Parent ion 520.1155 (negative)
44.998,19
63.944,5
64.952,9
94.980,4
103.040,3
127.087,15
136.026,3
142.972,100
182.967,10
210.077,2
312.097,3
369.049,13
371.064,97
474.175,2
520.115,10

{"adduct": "[M+HCOO]-", "formula": "C20H30ClN3O2S3", "smiles": "CN(C)CCSSCCNC(=O)C1CCN(C(=O)CSc2ccc(Cl)cc2)CC1", "name": "6H05", "instrument": "Orbitrap ID-X", "collision_energy": "stepped or merged NCE 15/20/60"}
